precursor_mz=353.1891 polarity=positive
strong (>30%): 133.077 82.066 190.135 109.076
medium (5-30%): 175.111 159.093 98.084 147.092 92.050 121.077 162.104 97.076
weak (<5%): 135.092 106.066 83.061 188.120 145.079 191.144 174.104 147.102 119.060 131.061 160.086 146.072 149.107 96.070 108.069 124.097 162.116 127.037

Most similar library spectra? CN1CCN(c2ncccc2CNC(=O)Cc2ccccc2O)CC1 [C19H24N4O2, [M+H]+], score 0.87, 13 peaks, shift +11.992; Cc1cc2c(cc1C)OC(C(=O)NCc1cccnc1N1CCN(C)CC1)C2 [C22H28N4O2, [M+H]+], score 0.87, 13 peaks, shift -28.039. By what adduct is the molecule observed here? [M+H]+. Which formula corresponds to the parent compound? C19H21FN6. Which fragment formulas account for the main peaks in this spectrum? 190.135 C11H16N3+; 133.077 C8H9N2+; 82.066 C5H8N+. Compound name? 8-fluoro-N-{[2-(4-methylpiperazin-1-yl)pyridin-3-yl]methyl}quinazolin-4-amine. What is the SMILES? C(Nc1ncnc2c(F)cccc12)c1cccnc1N1CCN(C)CC1. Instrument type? Bruker timsTOF Pro 2. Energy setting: 40 eV. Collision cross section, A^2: 179.5.
